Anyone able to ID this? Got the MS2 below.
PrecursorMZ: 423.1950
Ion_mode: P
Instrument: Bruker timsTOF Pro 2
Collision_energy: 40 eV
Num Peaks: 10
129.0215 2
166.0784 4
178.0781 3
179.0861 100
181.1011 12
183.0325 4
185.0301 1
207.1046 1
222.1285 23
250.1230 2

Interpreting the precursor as [M+H]+ gives M = 423.1950 - 1.0073, i.e. 422.1877 Da.
147 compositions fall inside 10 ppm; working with C24H27ClN4O (+0.9 ppm; RDBE 13).
Main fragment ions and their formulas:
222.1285 C16H16N+, loss of C8H12ClN3O
183.0325 C8H8ClN2O+, loss of C16H20N2
181.1011 C14H13+, loss of C10H15ClN4O
179.0861 C14H11+, loss of C10H17ClN4O
178.0781 C14H10+, loss of C10H18ClN4O
166.0784 C13H10+, loss of C11H18ClN4O
Fragments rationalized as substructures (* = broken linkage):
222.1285 *Cc1ccccc1-c1ccc(CN(C)C)cc1
183.0325 *C(C)C(=O)Nc1ccc(Cl)cn1
181.1011 *Cc1ccc(-c2ccccc2C*)cc1
179.0861 *Cc1ccc(-c2ccccc2C*)cc1
Answer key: N-(5-chloropyridin-2-yl)-2-[({4'-[(dimethylamino)methyl]-[1,1'-biphenyl]-2-yl}methyl)amino]propanamide (C24H27ClN4O); SMILES CC(NCc1ccccc1-c1ccc(CN(C)C)cc1)C(=O)Nc1ccc(Cl)cn1
